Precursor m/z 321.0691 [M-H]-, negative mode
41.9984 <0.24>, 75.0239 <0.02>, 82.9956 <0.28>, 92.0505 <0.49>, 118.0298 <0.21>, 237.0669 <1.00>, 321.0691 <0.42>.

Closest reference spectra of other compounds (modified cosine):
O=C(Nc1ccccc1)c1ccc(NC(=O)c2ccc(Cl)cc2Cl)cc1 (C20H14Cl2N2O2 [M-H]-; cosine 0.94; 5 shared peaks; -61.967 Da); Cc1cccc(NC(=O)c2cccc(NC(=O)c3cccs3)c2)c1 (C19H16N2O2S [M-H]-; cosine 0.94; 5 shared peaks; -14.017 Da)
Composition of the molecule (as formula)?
C18H14N2O2S
Write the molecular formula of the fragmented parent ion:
C18H13N2O2S-
Annotated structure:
c1(NC(=O)c2cccs2)ccc(C(=O)Nc2ccccc2)cc1
Instrument:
Orbitrap ID-X, MSn scans merged into one pseudo-MS2
Which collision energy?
merged NCE 20/40/45/60
